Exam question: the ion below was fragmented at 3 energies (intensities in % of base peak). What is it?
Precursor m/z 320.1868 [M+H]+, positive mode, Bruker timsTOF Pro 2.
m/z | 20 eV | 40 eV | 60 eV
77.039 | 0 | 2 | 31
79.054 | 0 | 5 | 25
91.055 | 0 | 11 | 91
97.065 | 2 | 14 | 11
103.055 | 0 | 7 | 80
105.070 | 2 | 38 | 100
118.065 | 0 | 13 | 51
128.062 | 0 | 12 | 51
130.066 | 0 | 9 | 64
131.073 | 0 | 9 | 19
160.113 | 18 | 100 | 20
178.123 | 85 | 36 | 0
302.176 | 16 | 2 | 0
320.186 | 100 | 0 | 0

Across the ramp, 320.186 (C18H26NO4+) is the base peak at the low end and 105.070 (C8H9+) at the high end.
{"formula": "C18H25NO4", "smiles": "CC1CN(C(=O)C(O)C2CCOCC2)CC(c2ccccc2)O1"}
